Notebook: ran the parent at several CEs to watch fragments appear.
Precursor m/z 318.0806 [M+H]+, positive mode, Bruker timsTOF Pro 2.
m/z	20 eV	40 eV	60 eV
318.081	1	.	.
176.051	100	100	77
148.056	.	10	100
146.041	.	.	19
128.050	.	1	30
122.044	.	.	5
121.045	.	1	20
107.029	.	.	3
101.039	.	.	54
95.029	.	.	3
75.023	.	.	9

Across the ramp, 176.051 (C10H7FNO+) is the base peak at the low end and 148.056 (C9H7FN+) at the high end.
formula: C16H13ClFN3O
smiles: c1cc(Cl)cnc1CNC(=O)c1cn(C)c2ccc(F)cc12
